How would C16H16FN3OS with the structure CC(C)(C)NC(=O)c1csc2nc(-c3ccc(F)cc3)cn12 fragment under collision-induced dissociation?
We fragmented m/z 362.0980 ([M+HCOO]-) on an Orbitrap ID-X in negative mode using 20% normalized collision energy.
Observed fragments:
(44.9976 8)  (217.0222 100)  (261.0120 4)  (316.0902 57)
